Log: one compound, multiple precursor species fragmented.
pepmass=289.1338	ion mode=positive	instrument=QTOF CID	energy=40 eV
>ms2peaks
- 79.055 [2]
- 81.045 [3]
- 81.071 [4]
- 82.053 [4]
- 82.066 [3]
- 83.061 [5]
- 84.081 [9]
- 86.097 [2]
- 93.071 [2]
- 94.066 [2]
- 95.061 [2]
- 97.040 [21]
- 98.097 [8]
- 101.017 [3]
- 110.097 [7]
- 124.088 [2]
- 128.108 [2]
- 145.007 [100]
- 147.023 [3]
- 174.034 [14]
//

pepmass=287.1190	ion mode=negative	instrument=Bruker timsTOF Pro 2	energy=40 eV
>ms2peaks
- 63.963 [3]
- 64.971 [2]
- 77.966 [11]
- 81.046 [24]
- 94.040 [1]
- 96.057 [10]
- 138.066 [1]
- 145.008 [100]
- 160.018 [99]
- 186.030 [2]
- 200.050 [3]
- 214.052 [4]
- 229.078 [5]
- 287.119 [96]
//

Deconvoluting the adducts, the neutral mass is 288.1265 from 289.1338 as [M+H]+; 288.1263 from 287.1190 as [M-H]-.
1. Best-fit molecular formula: C11H20N4O3S
2. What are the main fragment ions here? from the [M-H]- precursor, 229.078 C8H13N4O2S-; 160.018 C4H6N3O2S-; 145.008 C4H5N2O2S-; 81.046 C4H5N2-; 77.966 NO2S-
3. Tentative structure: Cn1nccc1S(=O)(=O)NCC1CNCC(C)(C)O1
